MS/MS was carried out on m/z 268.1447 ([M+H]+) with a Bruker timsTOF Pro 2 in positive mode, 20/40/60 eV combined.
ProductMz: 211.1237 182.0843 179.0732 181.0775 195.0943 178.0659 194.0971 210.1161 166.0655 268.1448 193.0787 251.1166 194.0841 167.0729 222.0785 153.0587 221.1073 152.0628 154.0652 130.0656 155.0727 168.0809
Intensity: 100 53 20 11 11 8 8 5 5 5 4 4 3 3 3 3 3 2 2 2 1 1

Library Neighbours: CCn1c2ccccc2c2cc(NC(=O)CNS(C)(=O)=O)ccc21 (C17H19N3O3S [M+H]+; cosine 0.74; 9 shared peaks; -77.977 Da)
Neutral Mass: 267.1372
Formula: C16H17N3O
Fragments: 211.1237 C14H15N2+; 182.0843 C12H10N2+; 181.0775 C12H9N2+; 179.0732 C13H9N+; 178.0659 C13H8N+
Smiles: C(=O)(CN)Nc1ccc2c(c1)c1ccccc1n2CC
